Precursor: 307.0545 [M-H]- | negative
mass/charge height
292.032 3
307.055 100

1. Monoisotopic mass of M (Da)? 308.0619
2. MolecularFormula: C17H12N2O2S
3. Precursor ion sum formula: C17H11N2O2S-
4. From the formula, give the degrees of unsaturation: 13
5. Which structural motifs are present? methoxy; nitrile; benzene ring; pyridine; thiophene
6. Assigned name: 6-(3-methoxyphenyl)-2-oxo-4-(2-thienyl)-1,2-dihydro-3-pyridinecarbonitrile
7. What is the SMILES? COc1cccc(-c2cc(-c3cccs3)c(C#N)c(=O)[nH]2)c1
8. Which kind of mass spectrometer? Orbitrap ID-X
9. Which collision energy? NCE 20
